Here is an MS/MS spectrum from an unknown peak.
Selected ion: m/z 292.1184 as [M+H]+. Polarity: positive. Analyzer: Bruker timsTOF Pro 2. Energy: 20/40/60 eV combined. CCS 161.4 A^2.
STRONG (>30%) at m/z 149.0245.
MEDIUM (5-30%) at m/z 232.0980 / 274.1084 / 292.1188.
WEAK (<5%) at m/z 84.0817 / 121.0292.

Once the [M+H]+ adduct is accounted for, M = 292.1184 - 1.0073 = 291.1111 Da.
Even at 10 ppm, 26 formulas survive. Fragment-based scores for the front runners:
C8H17N7O3S -0.8 ppm, 100%
C15H17NO5 +1.5 ppm, 100%
C13H19F2NO2S +2.3 ppm, 100%
C6H16F3N7OS +7.6 ppm, 87%
Result: C15H17NO5 (+1.5 ppm, RDBE 8). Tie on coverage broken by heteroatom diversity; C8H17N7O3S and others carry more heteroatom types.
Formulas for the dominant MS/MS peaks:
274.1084 C15H16NO4+, loss of water (H2O)
232.0980 C13H14NO3+, loss of acetic acid (C2H4O2)
149.0245 C8H5O3+, loss of C7H13NO2
121.0292 C7H5O2+, loss of C8H13NO3
84.0817 C5H10N+, loss of C10H8O5; tetrahydropyridinium (piperidine type)
Parts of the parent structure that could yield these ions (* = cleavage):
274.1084 *C(=O)CC1CCCCN1C(=O)c1cccc2c1OCO2
232.0980 *C1CCCCN1C(=O)c1cccc2c1OCO2
149.0245 *C(=O)c1cccc2c1OCO2
121.0292 *c1cccc2c1OCO2
Structure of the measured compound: 2-[1-(1,3-dioxaindane-4-carbonyl)piperidin-2-yl]acetic acid, C15H17NO5, O=C(O)CC1CCCCN1C(=O)c1cccc2c1OCO2.
